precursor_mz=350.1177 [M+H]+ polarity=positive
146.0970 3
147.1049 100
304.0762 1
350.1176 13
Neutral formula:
C16H19N3O4S
Neutral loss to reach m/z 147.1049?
C6H7N2O4S
IHD?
9
Elucidated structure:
c1n[nH]c(S(=O)(=O)N2CCCc3cc(C)ccc32)c1C(=O)OCC
So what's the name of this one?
ethyl 5-[(6-methyl-1,2,3,4-tetrahydroquinolin-1-yl)sulfonyl]-1H-pyrazole-4-carboxylate
MS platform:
Bruker timsTOF Pro 2
Collision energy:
20 eV
Collision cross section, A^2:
178.9
